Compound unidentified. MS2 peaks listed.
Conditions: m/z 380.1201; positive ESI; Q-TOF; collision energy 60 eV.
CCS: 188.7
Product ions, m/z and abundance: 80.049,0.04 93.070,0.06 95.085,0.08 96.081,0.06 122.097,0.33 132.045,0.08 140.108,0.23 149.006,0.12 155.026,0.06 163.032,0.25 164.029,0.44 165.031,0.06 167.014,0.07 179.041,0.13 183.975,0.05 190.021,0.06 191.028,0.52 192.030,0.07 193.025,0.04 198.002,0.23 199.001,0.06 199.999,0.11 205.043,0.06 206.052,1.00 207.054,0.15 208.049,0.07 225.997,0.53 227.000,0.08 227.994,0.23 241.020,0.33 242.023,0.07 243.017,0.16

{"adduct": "[M+H]+", "neutral_mass": "379.1121", "precursor_ion": "C18H23ClN3O2S+", "fragments": "241.020 C10H10ClN2OS+; 225.997 C12H4NO2S+; 191.028 C9H7N2OS+; 163.032 C8H7N2S+; 140.108 C8H14NO+; 122.097 C8H12N+; 95.085 C7H11+; 93.070 C7H9+", "formula": "C18H22ClN3O2S", "rdbe": "9", "groups": "amide; methoxy; secondary amine; benzene ring; piperidine; thiazole; aryl chloride", "smiles": "COc1ccc(-c2csc(NC(=O)CCC3CCNCC3)n2)cc1Cl"}
